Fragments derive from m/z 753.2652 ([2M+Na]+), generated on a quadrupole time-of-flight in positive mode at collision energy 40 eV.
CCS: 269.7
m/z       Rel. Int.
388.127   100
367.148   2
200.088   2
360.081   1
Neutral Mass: 365.1376
Formula: C20H19N3O4
Fragments: 388.127 C20H19N3NaO4+
